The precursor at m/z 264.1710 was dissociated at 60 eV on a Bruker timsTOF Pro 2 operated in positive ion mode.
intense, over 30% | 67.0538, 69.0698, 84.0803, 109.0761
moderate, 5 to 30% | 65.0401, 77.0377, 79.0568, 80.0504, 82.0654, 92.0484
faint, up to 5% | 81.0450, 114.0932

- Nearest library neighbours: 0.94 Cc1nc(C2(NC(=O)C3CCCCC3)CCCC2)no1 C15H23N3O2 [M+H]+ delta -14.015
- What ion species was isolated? [M+H]+
- neutral_monoisotopic_mass: 263.1634
- Candidate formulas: C7H21N9S (-1.3 ppm), C14H21N3O2 (+1.3 ppm), C12H26NO3P (-5.0 ppm), C7H18FN9O (+7.2 ppm); 7 CHNOPSFCl formulas within 10 ppm
- Predicted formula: C14H21N3O2
- Interpreted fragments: 109.0761 C6H9N2+; 92.0484 C6H6N+; 84.0803 C5H10N+; 82.0654 C5H8N+; 77.0377 C6H5+; 69.0698 C5H9+; 67.0538 C5H7+; 65.0401 C5H5+
- Resolved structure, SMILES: Cc1nc(C2(NC(=O)C3CCCC3)CCCC2)no1
- Proper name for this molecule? N-[1-(5-methyl-1,2,4-oxadiazol-3-yl)cyclopentyl]cyclopentanecarboxamide
